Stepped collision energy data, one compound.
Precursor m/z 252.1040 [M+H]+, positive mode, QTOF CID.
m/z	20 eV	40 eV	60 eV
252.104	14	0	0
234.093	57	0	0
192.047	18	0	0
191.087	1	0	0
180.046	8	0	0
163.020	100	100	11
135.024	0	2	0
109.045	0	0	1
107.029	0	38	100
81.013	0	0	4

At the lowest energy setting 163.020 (C9H4FO2+) is the base peak; at the highest, 107.029 (C7H4F+) is.
Fragments	234.093 C13H13FNO2+; 192.047 C10H7FNO2+; 163.020 C9H4FO2+; 107.029 C7H4F+
Formula	C13H14FNO3
Smiles	N(CC(C)CO)C(=O)c1cc2cccc(F)c2o1
